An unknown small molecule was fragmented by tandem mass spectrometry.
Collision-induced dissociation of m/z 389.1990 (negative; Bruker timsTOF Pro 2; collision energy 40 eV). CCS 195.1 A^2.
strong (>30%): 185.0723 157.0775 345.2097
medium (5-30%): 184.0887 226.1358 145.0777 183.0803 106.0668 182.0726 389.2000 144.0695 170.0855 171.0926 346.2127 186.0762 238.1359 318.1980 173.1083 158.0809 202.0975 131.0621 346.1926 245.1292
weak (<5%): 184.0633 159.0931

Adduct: [M-H]-
Fragments: 345.2097 C22H25N4-, 226.1358 C14H16N3-, 185.0723 C11H9N2O-, 184.0887 C11H10N3-, 157.0775 C10H9N2-
Formula: C23H26N4O2
Smiles: Cc1ccc(N2CCCC(NC(=O)CCc3nc4c(C)cccc4[nH]3)C2=O)cc1
Name: 3-(4-methyl-1H-1,3-benzodiazol-2-yl)-N-[1-(4-methylphenyl)-2-oxopiperidin-3-yl]propanamide
